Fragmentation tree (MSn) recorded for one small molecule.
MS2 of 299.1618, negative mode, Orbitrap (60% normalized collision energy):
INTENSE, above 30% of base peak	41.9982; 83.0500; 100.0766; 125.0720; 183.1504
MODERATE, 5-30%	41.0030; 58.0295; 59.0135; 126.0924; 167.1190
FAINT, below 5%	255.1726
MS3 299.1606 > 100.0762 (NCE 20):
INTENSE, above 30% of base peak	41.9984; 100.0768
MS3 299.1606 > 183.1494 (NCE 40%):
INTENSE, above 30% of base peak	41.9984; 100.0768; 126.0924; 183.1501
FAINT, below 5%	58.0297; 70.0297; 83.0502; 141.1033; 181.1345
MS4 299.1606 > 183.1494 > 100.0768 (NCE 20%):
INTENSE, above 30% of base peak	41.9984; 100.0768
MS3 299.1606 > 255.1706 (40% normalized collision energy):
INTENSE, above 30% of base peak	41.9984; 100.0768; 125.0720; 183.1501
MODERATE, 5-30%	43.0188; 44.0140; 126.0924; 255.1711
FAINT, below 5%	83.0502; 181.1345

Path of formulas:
C14H23N2O5- -(C9H13NO4)-> C5H10NO-
C14H23N2O5- -(C4H4O4)-> C10H19N2O- -(C5H9N)-> C5H10NO-
C14H23N2O5- -(CO2)-> C13H23N2O3-
adduct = [M-H]-
formula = C14H24N2O5
smiles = CCOC(=O)N1CCC(NC(=O)CC(C)CC(=O)O)CC1
name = 5-{[1-(ethoxycarbonyl)piperidin-4-yl]amino}-3-methyl-5-oxopentanoic acid
